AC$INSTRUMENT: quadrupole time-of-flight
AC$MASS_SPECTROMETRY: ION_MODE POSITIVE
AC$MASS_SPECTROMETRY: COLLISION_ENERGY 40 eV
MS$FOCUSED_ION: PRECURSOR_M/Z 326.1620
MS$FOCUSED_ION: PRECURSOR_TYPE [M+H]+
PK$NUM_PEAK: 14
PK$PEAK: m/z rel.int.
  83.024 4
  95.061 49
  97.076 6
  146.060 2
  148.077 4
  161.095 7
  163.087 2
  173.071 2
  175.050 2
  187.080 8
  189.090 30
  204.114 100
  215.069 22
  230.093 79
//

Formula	C17H19N5O2
Smiles	COc1cccc(-c2cc(NC(=O)Cc3cc(C)[nH]n3)n(C)n2)c1
Name	N-[3-(3-methoxyphenyl)-1-methyl-1H-pyrazol-5-yl]-2-(5-methyl-1H-pyrazol-3-yl)acetamide
